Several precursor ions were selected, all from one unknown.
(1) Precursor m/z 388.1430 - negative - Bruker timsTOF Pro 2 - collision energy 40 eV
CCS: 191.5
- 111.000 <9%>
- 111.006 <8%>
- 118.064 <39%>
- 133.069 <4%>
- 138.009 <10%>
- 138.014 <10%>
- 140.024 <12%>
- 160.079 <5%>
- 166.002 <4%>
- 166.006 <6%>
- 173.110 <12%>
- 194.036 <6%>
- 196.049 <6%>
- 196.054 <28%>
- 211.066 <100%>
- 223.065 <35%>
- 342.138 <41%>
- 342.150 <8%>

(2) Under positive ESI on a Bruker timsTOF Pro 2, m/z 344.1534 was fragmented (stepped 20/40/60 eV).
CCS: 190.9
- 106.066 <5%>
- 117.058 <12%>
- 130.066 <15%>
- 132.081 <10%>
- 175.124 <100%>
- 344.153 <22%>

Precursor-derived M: 343.1448 from 388.1430 as [M+HCOO]-, 343.1461 from 344.1534 as [M+H]+.
FORMULA: C19H22ClN3O
FRAGMENTS: from the [M+HCOO]- precursor, 342.138 C19H21ClN3O-, 223.065 C11H12ClN2O-, 211.066 C10H12ClN2O-, 196.054 C10H11ClNO-, 111.000 C6H4Cl-
SMILES: CC(C(=O)NCc1ccc(Cl)cc1)N1CCC(c2cccnc2)C1
NAME: N-[(4-chlorophenyl)methyl]-2-[3-(pyridin-3-yl)pyrrolidin-1-yl]propanamide
